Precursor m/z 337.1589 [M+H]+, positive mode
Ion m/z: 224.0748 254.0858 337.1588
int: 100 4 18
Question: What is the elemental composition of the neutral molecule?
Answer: C17H24N2O3S
Question: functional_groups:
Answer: amide; sulfonamide; benzene ring; piperidine
Question: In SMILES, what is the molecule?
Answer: c1cccc(S(=O)(=O)N2CCCCC2C(=O)N2CCCCC2)c1
Question: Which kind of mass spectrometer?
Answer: Bruker timsTOF Pro 2
Question: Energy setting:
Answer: 20 eV
Question: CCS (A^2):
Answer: 173.3
